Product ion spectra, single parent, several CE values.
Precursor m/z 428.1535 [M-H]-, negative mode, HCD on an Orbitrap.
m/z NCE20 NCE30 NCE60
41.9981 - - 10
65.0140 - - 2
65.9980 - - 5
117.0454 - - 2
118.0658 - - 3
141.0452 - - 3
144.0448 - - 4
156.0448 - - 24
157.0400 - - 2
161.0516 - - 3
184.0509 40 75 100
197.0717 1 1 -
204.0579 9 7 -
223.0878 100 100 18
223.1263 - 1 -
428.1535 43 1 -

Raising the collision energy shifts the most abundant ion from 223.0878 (C14H11N2O-) to 184.0509 (C10H6N3O-).
FRAGMENTS	223.0878 C14H11N2O-; 184.0509 C10H6N3O-; 156.0448 C10H6NO-; 41.9981 CNO-
FORMULA	C24H20FN5O2
SMILES	CC(NC(=O)c1cn[nH]c1-c1ccccc1F)c1ccc(NC(=O)c2ccncc2)cc1
